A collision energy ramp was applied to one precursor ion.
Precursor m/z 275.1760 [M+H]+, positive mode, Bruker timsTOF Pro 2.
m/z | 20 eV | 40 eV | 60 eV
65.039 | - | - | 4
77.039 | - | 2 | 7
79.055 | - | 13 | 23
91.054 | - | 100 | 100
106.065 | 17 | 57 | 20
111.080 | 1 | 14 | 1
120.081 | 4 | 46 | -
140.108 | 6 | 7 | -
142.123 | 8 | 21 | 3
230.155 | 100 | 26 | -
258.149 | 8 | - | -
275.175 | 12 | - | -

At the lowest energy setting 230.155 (C15H20NO+) is the base peak; at the highest, 91.054 (C7H7+) is.
List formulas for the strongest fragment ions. 230.155 C15H20NO+, 142.123 C8H16NO+, 120.081 C8H10N+, 111.080 C7H11O+, 106.065 C7H8N+, 91.054 C7H7+, 79.055 C6H7+
Molecular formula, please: C16H22N2O2
Inferred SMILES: NC(C(=O)N1CCC2OCCCC2C1)c1ccccc1
